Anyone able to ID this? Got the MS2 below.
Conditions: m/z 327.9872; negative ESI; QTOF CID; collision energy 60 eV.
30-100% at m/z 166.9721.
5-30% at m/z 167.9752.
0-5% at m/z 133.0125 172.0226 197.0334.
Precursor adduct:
[M-H]-
Neutral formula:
C13H12ClNO3S2
In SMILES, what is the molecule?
C12COCC1C2NS(=O)(=O)c1sc2ccccc2c1Cl
Name:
3-chloro-N-[(1R,5S,6R)-3-oxabicyclo[3.1.0]hexan-6-yl]-1-benzothiophene-2-sulfonamide
